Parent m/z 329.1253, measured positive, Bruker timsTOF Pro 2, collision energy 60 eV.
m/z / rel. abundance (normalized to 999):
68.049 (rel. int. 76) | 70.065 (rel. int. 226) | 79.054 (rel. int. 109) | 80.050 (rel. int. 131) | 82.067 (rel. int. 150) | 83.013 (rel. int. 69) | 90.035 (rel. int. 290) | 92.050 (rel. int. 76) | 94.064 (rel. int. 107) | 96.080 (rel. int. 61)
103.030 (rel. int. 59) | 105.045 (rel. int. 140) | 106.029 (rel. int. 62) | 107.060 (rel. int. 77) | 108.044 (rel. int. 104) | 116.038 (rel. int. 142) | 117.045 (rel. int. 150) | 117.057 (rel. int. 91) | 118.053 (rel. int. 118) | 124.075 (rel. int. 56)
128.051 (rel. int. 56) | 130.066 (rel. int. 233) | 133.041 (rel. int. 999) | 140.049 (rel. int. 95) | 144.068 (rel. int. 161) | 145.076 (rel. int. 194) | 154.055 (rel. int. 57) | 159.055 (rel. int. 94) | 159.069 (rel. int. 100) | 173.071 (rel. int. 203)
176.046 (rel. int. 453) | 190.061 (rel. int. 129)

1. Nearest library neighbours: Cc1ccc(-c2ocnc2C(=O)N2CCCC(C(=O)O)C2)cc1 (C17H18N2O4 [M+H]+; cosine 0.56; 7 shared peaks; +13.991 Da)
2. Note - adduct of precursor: [M+H]+
3. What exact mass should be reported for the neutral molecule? 328.1172
4. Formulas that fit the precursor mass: C8H18ClFN8O3 (+1.8 ppm), C16H16N4O4 (+2.6 ppm), C12H18FN6O2P (-10.0 ppm); 58 CHNOPSFCl formulas within 10 ppm
5. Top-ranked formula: C16H16N4O4
6. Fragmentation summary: 176.046 C8H6N3O2+; 173.071 C10H9N2O+; 133.041 C7H5N2O+; 130.066 C9H8N+; 117.045 C7H5N2+; 90.035 C6H4N+; 82.067 C5H8N+; 70.065 C4H8N+
7. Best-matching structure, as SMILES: O=C(Nc1ccc(-c2noc(=O)[nH]2)cc1)C1CC(=O)N(C2CC2)C1
